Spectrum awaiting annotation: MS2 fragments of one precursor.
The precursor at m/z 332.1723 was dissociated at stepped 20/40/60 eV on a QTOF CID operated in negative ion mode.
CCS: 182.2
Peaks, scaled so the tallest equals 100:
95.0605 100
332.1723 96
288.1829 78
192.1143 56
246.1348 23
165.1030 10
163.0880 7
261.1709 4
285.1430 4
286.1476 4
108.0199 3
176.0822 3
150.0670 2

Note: [M-H]- assumed; M = 332.1723 + 1.0073 = 333.1796 Da.
The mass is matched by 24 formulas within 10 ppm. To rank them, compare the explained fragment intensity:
C16H23N5O3 -1.5 ppm, 98%
C10H24N9O2P +1.6 ppm, 98%
C14H28N3O4P -6.5 ppm, 98%
C13H24FN5O4 -5.0 ppm, 91%
Fragment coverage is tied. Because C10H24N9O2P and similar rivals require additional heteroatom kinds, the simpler C16H23N5O3 is chosen (-1.5 ppm; RDBE 8).
Main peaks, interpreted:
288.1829 C15H22N5O-, loss of carbon dioxide (CO2)
246.1348 C12H16N5O-, loss of C4H6O2
192.1143 C10H14N3O-, loss of C6H8N2O2
165.1030 C9H13N2O-, loss of C7H9N3O2
95.0605 C5H7N2-, loss of C11H15N3O3
The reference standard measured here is 2-{4-[3-(3,5-dimethyl-1H-pyrazol-1-yl)butanamido]-1H-pyrazol-1-yl}-2-methylpropanoic acid, C16H23N5O3, CC(CC(=O)Nc1cnn(C(C)(C)C(=O)O)c1)n1nc(C)cc1C.
Any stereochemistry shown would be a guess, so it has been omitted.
